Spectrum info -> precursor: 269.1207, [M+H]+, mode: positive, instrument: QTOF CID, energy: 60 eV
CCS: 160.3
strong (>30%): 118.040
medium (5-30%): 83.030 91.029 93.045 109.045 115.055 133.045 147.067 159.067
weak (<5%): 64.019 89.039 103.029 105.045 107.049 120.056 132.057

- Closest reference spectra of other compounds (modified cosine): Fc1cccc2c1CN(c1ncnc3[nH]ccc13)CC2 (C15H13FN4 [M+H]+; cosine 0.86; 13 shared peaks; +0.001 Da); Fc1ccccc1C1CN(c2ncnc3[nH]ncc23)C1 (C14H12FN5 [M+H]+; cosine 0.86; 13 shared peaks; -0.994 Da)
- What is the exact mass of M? 268.1124
- Molecular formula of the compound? C15H13FN4
- Canonical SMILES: C1C(c2ccccc2F)CN1c1ncnc2[nH]ccc12
